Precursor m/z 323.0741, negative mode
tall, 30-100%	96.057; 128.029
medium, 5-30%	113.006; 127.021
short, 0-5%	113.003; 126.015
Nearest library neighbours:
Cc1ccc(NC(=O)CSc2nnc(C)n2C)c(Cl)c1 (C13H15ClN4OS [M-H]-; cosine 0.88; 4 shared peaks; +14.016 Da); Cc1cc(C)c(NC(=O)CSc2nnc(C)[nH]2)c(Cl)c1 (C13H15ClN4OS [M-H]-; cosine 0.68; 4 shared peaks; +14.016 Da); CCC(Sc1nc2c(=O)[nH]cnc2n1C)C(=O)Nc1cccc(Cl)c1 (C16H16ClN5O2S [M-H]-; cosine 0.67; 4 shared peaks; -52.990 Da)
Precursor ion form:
[M-H]-
What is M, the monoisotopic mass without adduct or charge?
324.0812
Elemental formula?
C14H17ClN4OS
Interpreted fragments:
128.029 C4H6N3S-; 96.057 C4H6N3-
Enter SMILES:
Cc1cc(C)c(NC(=O)CSc2nnc(C)n2C)c(Cl)c1
Instrument:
Bruker timsTOF Pro 2
Energy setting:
60 eV
CCS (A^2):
174.4
